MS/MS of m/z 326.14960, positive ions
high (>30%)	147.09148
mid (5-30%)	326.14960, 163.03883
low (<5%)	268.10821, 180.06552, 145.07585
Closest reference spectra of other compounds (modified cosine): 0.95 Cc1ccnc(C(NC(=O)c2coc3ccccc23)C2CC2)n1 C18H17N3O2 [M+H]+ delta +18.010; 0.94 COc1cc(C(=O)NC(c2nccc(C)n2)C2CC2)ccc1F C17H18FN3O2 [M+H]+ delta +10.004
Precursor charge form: [M+H]+
What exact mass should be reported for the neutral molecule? 325.1426
Possible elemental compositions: C18H19N3O3 (-1.0 ppm), C9H21FN7O3P (-1.3 ppm), C12H20N7O2P (+2.2 ppm); 19 CHNOPSFCl formulas within 5 ppm
Empirical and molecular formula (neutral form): C18H19N3O3
Functional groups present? carboxylic acid; amide; benzene ring; pyrimidine
SMILES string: Cc1ccnc(C(NC(=O)c2ccc(CC(=O)O)cc2)C2CC2)n1
Which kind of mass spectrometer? Orbitrap ID-X
Collision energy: NCE 20
